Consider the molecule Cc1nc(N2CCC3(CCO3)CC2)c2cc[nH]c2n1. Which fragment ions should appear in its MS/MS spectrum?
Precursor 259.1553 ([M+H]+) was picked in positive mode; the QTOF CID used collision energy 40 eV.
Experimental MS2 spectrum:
tall [30-100%]:
161.0828; 229.1453; 231.1246
medium [5-30%]:
132.0560; 259.1554; 200.1184; 120.0559; 159.0921
short [0-5%]:
93.0446; 149.0828; 186.1022; 171.0902
Ion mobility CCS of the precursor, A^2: 160.0
